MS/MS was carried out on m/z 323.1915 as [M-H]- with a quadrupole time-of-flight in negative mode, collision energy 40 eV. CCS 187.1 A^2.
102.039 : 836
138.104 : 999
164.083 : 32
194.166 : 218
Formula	C16H28N4OS
Fragments	194.166 C11H20N3-, 138.104 C7H12N3-, 102.039 C4H8NS-
Groups	urea, thioether, pyrazole
Smiles	CC(C)(C)c1cc(NC(=O)N2CCSCC2)n(C(C)(C)C)n1
